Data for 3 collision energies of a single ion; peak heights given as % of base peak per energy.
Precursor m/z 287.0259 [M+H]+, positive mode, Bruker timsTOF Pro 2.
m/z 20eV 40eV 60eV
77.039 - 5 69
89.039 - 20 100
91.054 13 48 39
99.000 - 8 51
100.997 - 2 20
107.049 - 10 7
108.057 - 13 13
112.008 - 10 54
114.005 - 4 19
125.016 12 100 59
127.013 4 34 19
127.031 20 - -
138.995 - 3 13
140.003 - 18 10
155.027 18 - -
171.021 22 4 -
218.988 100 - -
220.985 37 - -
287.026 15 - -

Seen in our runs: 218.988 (C8H8ClO3S+) tops the low-energy scan, 89.039 (C7H5+) tops the high-energy scan.
{"fragments": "218.988 C8H8ClO3S+; 155.027 C8H8ClO+; 140.003 C7H5ClO+; 138.995 C7H4ClO+; 127.031 C7H8Cl+; 125.016 C7H6Cl+; 107.049 C7H7O+; 91.054 C7H7+", "formula": "C11H11ClN2O3S", "smiles": "c1nccn1S(=O)(=O)c1cc(Cl)c(C)cc1OC", "name": "1-(5-chloro-2-methoxy-4-methylbenzenesulfonyl)-1H-imidazole"}
